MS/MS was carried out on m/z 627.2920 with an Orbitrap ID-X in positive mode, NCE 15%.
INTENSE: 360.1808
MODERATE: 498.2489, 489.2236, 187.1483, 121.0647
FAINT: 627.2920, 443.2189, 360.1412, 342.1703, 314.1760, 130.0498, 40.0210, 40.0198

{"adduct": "[M+H-H2O]+", "formula": "C33H44N2O11", "class": "Pentacarboxylic acids and derivatives", "smiles": "CC=CC=CC=CC(=O)OC1C(NC(CCC(=O)O)C(=O)O)C2=C(C(=O)N(C(CCC(=O)O)C(=O)O)C2)C2(C)CCCC(C)(C)C12"}
